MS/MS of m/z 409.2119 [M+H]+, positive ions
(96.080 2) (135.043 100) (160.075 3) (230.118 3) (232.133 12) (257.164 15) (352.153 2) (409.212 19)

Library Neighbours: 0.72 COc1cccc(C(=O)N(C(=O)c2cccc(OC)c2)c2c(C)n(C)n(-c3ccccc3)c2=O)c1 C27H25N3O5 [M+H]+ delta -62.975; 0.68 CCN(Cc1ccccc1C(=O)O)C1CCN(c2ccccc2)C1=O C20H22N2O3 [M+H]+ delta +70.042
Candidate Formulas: C24H28N2O4 (-0.7 ppm), C11H31Cl2FN10O (+0.7 ppm), C21H32ClF3O2 (+0.8 ppm), C19H31F3N2O2S (-3.0 ppm); 48 CHNOPSFCl formulas within 5 ppm
Formula: C24H28N2O4
Fragments: 257.164 C16H21N2O+, 232.133 C14H18NO2+, 230.118 C14H16NO2+, 160.075 C10H10NO+, 135.043 C8H7O2+
Diagnostic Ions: 135.043 = methylenedioxybenzyl or methoxybenzoyl
Smiles: COc1ccccc1C(=O)N1CCC(COc2ccccc2C(=O)NC2CC2)CC1
Instrument: Orbitrap ID-X
Collision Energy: 20% (normalized)
